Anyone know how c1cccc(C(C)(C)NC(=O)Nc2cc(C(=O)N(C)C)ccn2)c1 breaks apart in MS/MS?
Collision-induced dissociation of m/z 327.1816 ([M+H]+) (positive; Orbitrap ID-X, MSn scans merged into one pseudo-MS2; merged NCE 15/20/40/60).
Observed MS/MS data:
55.018:53|65.039:88|72.044:502|91.054:404|94.053:49|95.060:63|119.024:93|119.085:298|121.040:60|131.060:66|147.019:168|149.071:175|166.098:356|167.082:138|192.077:1000|209.103:973
